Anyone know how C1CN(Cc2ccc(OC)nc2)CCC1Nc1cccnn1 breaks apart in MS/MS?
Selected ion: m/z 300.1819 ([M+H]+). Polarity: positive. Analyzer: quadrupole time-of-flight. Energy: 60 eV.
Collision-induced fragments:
s > 30 %	94.0652 [C6H8N+], 122.0605 [C7H8NO+]
m 5–30 %	78.0342 [C5H4N+], 92.0497 [C6H6N+], 93.0577 [C6H7N+]
w ≤ 5 %	67.0544 [C5H7+], 77.0386 [C6H5+], 79.0180 [C5H3O+]
CCS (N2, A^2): 170.2
